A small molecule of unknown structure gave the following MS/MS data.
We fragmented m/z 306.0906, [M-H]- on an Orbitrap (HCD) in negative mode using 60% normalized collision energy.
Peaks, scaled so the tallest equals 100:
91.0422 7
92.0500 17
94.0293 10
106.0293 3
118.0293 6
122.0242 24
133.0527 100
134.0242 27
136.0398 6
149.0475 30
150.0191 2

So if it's [M-H]-, the molecule itself is 306.0906 + 1.0073 = 307.0979 Da.
The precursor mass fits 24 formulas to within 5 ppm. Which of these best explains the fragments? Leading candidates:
C11H15F2N3O5 -0.3 ppm, 100%
C16H18ClNO3 +1.2 ppm, 100%
C15H18NO4P +1.7 ppm, 100%
C14H17N3O3S -3.9 ppm, 100%
Both C14H17N3O3S and C11H15F2N3O5 account for the product ions equally. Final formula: C14H17N3O3S (-3.9 ppm, RDBE 8).
Fragments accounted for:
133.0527 C8H7NO-, loss of C6H9N2O2S
118.0293 C7H4NO-, loss of C7H12N2O2S
92.0500 C6H6N-, loss of C8H10N2O3S
91.0422 C6H5N-, loss of C8H11N2O3S
Fragment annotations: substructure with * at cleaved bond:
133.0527 *c1ccc(NC(C)=O)cc1
118.0293 *C(=O)Nc1ccc(*)cc1
92.0500 *Nc1ccc(*)cc1
91.0422 *Nc1ccc(*)cc1
Correct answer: n1c(C)cn(S(=O)(=O)c2ccc(NC(C)=O)cc2)c1CC with formula C14H17N3O3S
